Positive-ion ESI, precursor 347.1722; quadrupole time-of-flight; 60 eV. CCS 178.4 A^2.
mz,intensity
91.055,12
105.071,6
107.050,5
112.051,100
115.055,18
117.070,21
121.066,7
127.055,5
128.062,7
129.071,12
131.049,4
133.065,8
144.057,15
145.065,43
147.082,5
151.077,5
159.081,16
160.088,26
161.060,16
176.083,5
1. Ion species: [M+H]+
2. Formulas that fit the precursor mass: C12H25F3N4O2S (-0.3 ppm), C17H22N4O4 (+2.4 ppm), C13H26F3N2O3P (+4.6 ppm), C14H28F2O5S (+6.9 ppm); 52 CHNOPSFCl formulas within 10 ppm
3. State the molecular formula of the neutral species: C17H22N4O4
4. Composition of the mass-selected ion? C17H23N4O4+
5. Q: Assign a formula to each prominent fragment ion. 145.065 C10H9O+; 117.070 C9H9+; 112.051 C4H6N3O+
6. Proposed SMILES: COc1ccc(C2CCCN2C(=O)Cn2cnn(C)c2=O)cc1OC
